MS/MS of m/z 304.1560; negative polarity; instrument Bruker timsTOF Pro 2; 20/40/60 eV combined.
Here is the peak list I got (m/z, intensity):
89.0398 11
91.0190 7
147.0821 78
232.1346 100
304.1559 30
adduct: [M-H]-
formula: C17H23NO4
precursor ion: C17H22NO4-
smiles: CC(C)N(CCC(=O)O)C(=O)c1cccc2c1OC(C)(C)C2
